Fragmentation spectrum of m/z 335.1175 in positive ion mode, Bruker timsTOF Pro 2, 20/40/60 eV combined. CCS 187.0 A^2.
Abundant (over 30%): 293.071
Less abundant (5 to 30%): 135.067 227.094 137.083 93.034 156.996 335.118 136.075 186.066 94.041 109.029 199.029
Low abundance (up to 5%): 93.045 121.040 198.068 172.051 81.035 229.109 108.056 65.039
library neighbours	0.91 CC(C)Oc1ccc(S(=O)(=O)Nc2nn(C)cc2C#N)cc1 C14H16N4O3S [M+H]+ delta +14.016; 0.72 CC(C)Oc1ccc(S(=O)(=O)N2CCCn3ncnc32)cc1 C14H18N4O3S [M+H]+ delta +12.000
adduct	[M+H]+
formula	C15H18N4O3S
fragments	293.071 C12H13N4O3S+; 137.083 C6H9N4+; 135.067 C6H7N4+
smiles	Cc1c(C#N)c(NS(=O)(=O)c2ccc(OC(C)C)cc2)nn1C
